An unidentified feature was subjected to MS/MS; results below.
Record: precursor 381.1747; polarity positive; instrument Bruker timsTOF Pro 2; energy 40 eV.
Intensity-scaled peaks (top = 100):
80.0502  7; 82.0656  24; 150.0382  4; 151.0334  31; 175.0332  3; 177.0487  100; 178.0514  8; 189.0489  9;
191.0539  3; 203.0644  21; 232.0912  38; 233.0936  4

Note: [M+H]+ assumed; M = 381.1747 - 1.0073 = 380.1674 Da.
My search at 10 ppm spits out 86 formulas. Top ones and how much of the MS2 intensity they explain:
C21H24N4OS +0.9 ppm, 95%
C13H20N10O4 +1.4 ppm, 88%
C11H22F2N10OS +1.9 ppm, 87%
C18H25FN4O2S -2.1 ppm, 95%
Equal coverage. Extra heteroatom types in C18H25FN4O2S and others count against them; C21H24N4OS stands (+0.9 ppm, RDBE 12).
Identify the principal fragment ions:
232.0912 C12H14N3S+, loss of C9H11NO
203.0644 C11H11N2S+, loss of C10H14N2O
189.0489 C10H9N2S+, loss of C11H16N2O
177.0487 C9H9N2S+, loss of C12H16N2O
151.0334 C7H7N2S+, loss of C14H18N2O
82.0656 C5H8N+, loss of C16H17N3OS
80.0502 C5H6N+, loss of C16H19N3OS
Fragment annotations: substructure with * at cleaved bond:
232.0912 *CN1CCN(c2nc3ccccc3s2)CC1
203.0644 *CCN(CC*)c1nc2ccccc2s1
151.0334 *N(*)c1nc2ccccc2s1
Match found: C21H24N4OS / Cc1cccc(C)c1NC(=O)CN1CCN(c2nc3ccccc3s2)CC1
